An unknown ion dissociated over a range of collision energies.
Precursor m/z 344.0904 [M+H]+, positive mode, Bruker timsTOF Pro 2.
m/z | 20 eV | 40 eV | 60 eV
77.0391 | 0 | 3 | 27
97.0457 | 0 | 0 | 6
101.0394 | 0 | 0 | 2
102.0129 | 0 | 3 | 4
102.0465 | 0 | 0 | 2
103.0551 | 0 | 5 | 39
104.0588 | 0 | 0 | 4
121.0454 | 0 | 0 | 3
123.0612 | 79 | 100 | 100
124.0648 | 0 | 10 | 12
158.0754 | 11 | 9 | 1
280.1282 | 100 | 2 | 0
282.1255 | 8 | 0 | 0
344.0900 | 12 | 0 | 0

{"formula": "C14H18FN3O2S2", "smiles": "c1c(C)ccc(CS(=O)(=O)Nc2nnc(C(C)(C)C)s2)c1F"}
